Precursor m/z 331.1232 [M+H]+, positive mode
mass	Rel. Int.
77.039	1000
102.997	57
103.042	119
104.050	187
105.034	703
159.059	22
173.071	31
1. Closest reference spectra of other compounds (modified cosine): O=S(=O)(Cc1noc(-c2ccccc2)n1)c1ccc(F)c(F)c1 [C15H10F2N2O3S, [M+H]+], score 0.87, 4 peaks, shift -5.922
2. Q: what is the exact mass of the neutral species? 330.1150
3. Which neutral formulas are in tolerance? C10H17F3N4O5 (+2.5 ppm), C16H18N4O2S (+2.7 ppm), C9H15FN10OS (+7.3 ppm), C10H23ClN4O4S (+9.3 ppm); 69 CHNOPSFCl formulas within 10 ppm
4. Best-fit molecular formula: C16H18N4O2S
5. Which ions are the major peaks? 173.071 C10H9N2O+; 102.997 C2H3N2OS+; 77.039 C6H5+
6. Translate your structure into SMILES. CC(Sc1nnc(C(C)(C)C)o1)c1noc(-c2ccccc2)n1
7. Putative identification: 3-{1-[(5-tert-butyl-1,3,4-oxadiazol-2-yl)sulfanyl]ethyl}-5-phenyl-1,2,4-oxadiazole
8. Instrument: Bruker timsTOF Pro 2
9. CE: 60 eV
10. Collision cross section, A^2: 180.7
